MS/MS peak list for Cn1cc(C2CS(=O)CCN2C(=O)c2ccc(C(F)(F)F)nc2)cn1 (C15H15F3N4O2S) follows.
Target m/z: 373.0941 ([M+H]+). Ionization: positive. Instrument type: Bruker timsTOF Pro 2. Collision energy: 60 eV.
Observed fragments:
++, 5 to 30%:
107.061 [C6H7N2+] / 112.021 / 138.026 / 170.045 / 170.051 / 189.996 [C9H4NO2S+]
+++, over 30%:
146.021 [C6H3F3N+] / 174.017 [C7H3F3NO+]
Collision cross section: 192.8
